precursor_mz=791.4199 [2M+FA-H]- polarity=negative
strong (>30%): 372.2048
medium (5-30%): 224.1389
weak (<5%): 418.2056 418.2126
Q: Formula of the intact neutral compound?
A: C19H27N5O3
Q: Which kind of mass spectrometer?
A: Bruker timsTOF Pro 2
Q: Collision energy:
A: 40 eV
Q: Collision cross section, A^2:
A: 276.9
